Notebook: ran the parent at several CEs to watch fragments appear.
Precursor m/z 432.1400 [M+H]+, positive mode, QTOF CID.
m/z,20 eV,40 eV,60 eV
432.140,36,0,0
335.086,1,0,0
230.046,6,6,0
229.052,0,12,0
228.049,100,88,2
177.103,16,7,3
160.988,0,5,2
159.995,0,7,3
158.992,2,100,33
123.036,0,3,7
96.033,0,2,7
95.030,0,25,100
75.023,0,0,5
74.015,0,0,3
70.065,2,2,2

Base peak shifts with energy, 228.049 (C10H11FNO2S+) first, then 95.030 (C6H4F+) at the top of the ramp.
Elemental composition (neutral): C21H22FN3O4S. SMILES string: C1CC(=O)N(c2ccc(NC(=O)C3CCCN3S(=O)(=O)c3ccc(F)cc3)cc2)C1.
